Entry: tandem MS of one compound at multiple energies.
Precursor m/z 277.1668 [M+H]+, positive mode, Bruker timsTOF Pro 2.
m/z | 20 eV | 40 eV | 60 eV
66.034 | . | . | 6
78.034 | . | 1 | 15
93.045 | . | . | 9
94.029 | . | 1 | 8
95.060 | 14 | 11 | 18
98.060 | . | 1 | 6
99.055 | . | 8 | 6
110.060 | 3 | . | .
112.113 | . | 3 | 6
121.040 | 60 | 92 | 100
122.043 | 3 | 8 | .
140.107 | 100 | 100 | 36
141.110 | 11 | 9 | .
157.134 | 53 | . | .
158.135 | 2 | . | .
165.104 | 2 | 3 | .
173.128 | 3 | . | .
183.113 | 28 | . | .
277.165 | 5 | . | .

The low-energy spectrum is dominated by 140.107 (C8H14NO+), the high-energy spectrum by 121.040 (C6H5N2O+).
Peak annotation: 183.113 C9H15N2O2+; 157.134 C8H17N2O+; 140.107 C8H14NO+; 121.040 C6H5N2O+; 95.060 C5H7N2+; 78.034 C5H4N+
Chemical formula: C14H20N4O2
Identify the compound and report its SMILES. C1CCCN(CCNC(=O)Nc2cccnc2)C(=O)C1
